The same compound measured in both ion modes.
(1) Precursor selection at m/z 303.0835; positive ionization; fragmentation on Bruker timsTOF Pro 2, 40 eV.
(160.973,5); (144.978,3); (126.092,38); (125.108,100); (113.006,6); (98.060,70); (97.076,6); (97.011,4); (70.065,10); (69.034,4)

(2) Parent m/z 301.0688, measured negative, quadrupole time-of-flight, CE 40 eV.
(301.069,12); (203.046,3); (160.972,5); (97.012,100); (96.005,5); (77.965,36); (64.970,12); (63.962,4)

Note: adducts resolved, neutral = 302.0762 from 303.0835 as [M+H]+, 302.0761 from 301.0688 as [M-H]-.
1. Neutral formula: C12H18N2O3S2
2. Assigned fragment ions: from the [M+H]+ precursor, 126.092 C7H12NO+; 125.108 C7H13N2+; 98.060 C5H8NO+; 97.076 C5H9N2+; 70.065 C4H8N+
3. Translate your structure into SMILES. C(CNS(=O)(=O)c1ccc(C)s1)CN1CCCC1=O
